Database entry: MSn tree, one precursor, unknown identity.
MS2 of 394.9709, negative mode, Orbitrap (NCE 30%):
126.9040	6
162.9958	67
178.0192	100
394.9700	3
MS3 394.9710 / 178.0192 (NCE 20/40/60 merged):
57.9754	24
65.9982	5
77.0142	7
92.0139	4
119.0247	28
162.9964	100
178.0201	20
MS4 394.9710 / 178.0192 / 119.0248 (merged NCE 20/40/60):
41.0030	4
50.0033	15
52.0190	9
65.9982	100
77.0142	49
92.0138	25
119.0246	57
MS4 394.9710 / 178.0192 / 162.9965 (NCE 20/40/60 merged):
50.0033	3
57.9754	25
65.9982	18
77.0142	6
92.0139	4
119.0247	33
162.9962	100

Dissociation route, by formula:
C15H12IN2OS-, minus C7H6I gives C8H6N2OS-, minus CH3 gives C7H3N2OS-
What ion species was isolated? [M-H]-. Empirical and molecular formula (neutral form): C15H13IN2OS. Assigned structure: COc1ccc2nc(SCc3cccc(I)c3)[nH]c2c1. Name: 2-{[(3-IODOPHENYL)METHYL]SULFANYL}-5-METHOXY-1H-1,3-BENZODIAZOLE.
